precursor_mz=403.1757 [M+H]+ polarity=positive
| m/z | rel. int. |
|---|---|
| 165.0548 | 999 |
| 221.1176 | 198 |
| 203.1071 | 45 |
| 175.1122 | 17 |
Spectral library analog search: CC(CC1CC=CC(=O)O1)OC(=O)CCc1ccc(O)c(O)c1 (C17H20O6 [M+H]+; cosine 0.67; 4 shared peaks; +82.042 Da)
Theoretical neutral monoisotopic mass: 402.1679
Formulas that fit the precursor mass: C22H26O7 (+1.4 ppm), C23H25ClF2N2 (+2.5 ppm), C18H31ClF3O2P (-4.5 ppm); 65 CHNOPSFCl formulas within 5 ppm
What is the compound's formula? C22H26O7
Identify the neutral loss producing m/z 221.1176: C9H10O4
How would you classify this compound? Organoheterocyclic compounds > Azaphilones
Please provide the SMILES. CCCC1=CC2=C(CO1)C(=O)C(C)(O)C(OC(=O)c1c(C)cc(OC)cc1O)C2
Which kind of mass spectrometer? Orbitrap ID-X
Collision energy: NCE 20
